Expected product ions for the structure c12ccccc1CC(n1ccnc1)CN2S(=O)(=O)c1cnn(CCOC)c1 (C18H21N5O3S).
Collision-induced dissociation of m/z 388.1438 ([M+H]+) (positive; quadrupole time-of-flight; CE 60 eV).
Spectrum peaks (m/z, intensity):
strong (>30%): 130.066 [C9H8N+]
medium (5-30%): 103.055 [C8H7+] 169.076 [C11H9N2+]
weak (<5%): 77.039 [C6H5+] 130.991 [C3H3N2O2S+] 189.033
CCS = 182.4
